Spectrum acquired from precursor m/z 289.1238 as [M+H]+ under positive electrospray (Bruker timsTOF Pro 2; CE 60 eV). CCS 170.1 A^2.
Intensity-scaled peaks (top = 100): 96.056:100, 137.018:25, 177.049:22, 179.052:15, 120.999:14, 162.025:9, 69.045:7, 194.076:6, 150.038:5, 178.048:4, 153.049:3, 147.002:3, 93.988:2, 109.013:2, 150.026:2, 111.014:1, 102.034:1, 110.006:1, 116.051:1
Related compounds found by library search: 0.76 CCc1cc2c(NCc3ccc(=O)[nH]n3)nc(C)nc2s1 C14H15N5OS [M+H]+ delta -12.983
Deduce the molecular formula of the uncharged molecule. C13H16N6S
Key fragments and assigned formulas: 179.052 C8H9N3S+; 177.049 C9H9N2S+; 96.056 C4H6N3+
Going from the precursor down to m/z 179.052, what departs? C5H8N3
Proposed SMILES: CCc1cc2c(NCc3cnn(C)n3)nc(C)nc2s1
Name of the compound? 6-ethyl-2-methyl-N-[(2-methyl-2H-1,2,3-triazol-4-yl)methyl]thieno[2,3-d]pyrimidin-4-amine
